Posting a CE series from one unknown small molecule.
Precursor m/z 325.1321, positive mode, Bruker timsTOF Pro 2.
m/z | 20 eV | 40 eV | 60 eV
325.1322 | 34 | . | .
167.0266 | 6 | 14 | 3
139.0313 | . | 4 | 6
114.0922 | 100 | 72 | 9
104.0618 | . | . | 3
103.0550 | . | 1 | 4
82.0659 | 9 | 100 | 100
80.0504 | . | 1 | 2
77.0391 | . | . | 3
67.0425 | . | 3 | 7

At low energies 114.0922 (C6H12NO+) dominates the spectrum; 82.0659 (C5H8N+) does so at high energies.
{"adduct": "[M+H]+", "fragments": "167.0266 C9H8ClO+; 114.0922 C6H12NO+; 82.0659 C5H8N+", "formula": "C16H21ClN2O3", "smiles": "COC1CC(C(=O)NCc2cc(Cl)cc3c2OCC3)N(C)C1"}
